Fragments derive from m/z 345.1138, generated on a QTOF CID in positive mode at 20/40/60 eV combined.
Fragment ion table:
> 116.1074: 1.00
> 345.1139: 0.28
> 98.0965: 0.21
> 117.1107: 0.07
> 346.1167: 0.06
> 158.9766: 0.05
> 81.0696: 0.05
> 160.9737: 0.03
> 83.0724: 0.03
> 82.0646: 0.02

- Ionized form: [M+H]+
- Provide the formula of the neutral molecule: C16H22Cl2N2O2
- Any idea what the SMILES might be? CC1CCN(C(=O)NCCCc2ccc(Cl)cc2Cl)C1CO
